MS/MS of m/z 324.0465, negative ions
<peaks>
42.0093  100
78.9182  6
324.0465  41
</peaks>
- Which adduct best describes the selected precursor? [M-H]-
- Elemental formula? C12H16BrN5O
- Molecular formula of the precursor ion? C12H15BrN5O-
- Structurally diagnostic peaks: 78.9182 = bromide
- Structural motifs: methoxy, benzene ring, aryl bromide
- Proposed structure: CCCn1nnnc1NCc1cc(Br)ccc1OC
- Which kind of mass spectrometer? Orbitrap ID-X
- Collision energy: NCE 15/20/30/60 merged
